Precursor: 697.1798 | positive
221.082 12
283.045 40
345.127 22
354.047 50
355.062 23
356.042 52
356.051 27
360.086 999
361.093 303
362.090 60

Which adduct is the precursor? [2M+Na]+
Which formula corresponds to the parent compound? C14H18F3NO3S
Structure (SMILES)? CN(CC1CCOC1)S(=O)(=O)c1ccc(CC(F)(F)F)cc1
Instrument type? Bruker timsTOF Pro 2
Collision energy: 40 eV
CCS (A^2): 246.1
